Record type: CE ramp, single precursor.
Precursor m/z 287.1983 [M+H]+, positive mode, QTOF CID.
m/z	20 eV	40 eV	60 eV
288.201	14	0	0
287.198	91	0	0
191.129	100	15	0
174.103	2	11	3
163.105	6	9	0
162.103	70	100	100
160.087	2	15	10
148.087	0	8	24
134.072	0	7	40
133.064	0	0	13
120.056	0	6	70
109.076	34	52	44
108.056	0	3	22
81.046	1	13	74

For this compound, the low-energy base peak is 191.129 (C10H15N4+) and the high-energy base peak is 162.103 (C9H12N3+).
fragments	191.129 C10H15N4+, 174.103 C10H12N3+, 162.103 C9H12N3+, 160.087 C9H10N3+, 148.087 C8H10N3+, 134.072 C7H8N3+, 133.064 C7H7N3+, 120.056 C6H6N3+
formula	C15H22N6
smiles	CCn1ccnc1CNCC1CCCN1c1cccnn1
